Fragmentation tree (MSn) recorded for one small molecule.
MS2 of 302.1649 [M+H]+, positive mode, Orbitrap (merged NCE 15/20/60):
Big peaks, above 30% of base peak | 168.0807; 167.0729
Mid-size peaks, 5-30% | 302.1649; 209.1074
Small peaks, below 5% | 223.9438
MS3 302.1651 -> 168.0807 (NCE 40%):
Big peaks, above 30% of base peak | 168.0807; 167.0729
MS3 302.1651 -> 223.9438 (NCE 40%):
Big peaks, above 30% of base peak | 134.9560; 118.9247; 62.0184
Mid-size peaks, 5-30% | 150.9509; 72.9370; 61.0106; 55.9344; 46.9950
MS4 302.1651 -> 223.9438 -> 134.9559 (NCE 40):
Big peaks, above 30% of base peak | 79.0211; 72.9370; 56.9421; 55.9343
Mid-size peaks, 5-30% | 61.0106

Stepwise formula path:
C20H20N3+ -(C8H10N2)-> C12H10N+
Which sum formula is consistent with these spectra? C20H19N3
Q: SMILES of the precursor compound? CC(=NN(c1ccccc1)c1ccccc1)c1ccc(N)cc1
Proper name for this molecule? 4-[(1E)-1-(diphenylhydrazinylidene)ethyl]aniline
